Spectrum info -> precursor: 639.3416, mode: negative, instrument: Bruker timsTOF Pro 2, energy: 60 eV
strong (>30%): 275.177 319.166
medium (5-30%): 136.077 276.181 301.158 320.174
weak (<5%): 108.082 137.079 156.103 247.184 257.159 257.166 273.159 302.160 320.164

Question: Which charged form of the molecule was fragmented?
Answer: [2M-H]-
Question: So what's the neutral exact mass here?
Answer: 320.1736
Question: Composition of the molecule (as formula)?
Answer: C17H24N2O4
Question: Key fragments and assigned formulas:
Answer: 319.166 C17H23N2O4-, 275.177 C16H23N2O2-, 136.077 C8H10NO-
Question: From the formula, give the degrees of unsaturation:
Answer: 7
Question: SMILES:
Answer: C(CC(=O)O)C1CCCCN1C(=O)c1cc(O)nc(C(C)C)c1
